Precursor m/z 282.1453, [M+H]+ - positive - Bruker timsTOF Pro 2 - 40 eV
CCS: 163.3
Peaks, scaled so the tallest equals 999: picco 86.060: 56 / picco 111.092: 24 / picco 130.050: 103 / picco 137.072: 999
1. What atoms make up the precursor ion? C13H20N3O4+
2. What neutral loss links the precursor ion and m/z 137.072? C6H11NO3
3. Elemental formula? C13H19N3O4
4. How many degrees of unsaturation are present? 6
5. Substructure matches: carboxylic acid, amide, morpholine, pyrazole
6. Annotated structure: CCc1cc(C(=O)N2CCOCC2CC(=O)O)n(C)n1
7. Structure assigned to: 2-[4-(3-ethyl-1-methyl-1H-pyrazole-5-carbonyl)morpholin-3-yl]acetic acid
